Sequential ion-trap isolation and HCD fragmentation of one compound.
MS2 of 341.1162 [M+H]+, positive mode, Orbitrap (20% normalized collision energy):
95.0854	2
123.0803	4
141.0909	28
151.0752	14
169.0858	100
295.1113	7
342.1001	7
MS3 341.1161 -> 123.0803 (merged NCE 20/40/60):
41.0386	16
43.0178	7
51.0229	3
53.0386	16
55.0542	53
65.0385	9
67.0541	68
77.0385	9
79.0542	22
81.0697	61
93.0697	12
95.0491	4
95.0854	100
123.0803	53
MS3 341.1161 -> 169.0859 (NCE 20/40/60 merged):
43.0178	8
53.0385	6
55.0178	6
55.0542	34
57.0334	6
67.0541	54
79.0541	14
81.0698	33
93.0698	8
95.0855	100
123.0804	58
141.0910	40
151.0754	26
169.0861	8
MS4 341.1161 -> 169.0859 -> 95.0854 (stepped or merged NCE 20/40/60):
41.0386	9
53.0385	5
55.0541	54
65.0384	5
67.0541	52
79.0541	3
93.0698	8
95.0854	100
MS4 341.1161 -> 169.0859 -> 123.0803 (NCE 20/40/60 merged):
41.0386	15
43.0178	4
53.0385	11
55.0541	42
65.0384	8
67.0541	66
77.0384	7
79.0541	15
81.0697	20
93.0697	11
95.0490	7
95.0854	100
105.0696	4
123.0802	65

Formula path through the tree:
C15H21N2O5S+ -(C7H10N2O4S)-> C8H11O+
C15H21N2O5S+ -(C6H8N2O2S)-> C9H13O3+ -(C2H2O3)-> C7H11+
C15H21N2O5S+ -(C6H8N2O2S)-> C9H13O3+ -(CH2O2)-> C8H11O+
FORMULA: C15H20N2O5S
SMILES: C(CC1CC(C)(C)OC1=O)C(=O)Nc1ccc(S(N)(=O)=O)cc1
